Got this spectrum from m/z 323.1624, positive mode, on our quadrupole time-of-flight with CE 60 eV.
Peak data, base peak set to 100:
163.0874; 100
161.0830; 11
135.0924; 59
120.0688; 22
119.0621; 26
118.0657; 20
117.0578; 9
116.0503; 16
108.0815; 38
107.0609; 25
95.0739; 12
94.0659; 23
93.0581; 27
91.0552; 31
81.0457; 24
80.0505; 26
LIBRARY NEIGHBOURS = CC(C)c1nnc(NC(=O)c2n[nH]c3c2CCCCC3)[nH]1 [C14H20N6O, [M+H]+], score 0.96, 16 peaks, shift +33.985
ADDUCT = [M+H]+
CANDIDATE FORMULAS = C14H19FN6O2 (-0.7 ppm), C14H27O6P (+1.9 ppm), C17H18N6O (+2.8 ppm); 38 CHNOPSFCl formulas within 10 ppm
FORMULA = C17H18N6O
FRAGMENTS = 163.0874 C9H11N2O+, 135.0924 C8H11N2+, 120.0688 C7H8N2+, 119.0621 C7H7N2+, 107.0609 C6H7N2+, 94.0659 C6H8N+, 93.0581 C6H7N+, 81.0457 C4H5N2+
GROUPS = amide, benzene ring, pyrazole
SMILES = O=C(Nc1cccc(-c2nnc[nH]2)c1)c1n[nH]c2c1CCCCC2
